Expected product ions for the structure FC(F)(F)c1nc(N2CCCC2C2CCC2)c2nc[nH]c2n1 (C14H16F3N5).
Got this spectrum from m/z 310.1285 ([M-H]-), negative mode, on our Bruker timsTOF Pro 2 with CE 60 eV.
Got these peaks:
117.021 | 1.00
201.027 | 0.72
132.032 | 0.69
214.036 | 0.56
202.035 | 0.47
212.019 | 0.28
186.017 | 0.26
213.040 | 0.25
CCS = 167.8
